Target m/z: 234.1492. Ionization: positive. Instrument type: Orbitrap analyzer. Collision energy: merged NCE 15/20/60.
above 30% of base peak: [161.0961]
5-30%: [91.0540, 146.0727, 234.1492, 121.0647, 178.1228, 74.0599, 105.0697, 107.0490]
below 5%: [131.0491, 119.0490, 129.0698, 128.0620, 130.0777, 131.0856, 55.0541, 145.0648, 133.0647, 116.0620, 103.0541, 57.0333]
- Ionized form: [M+H]+
- What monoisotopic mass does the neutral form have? 233.1416
- Identify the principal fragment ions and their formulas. 161.0961 C11H13O+; 146.0727 C10H10O+; 91.0540 C7H7+
- Telltale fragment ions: 91.0540 = benzyl/tropylium
- So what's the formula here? C14H19NO2
- Which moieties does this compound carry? amide; methoxy; benzene ring
- Propose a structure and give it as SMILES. CCC(=O)NC1CCc2cccc(OC)c2C1
- Compound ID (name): 8-M-PDOT
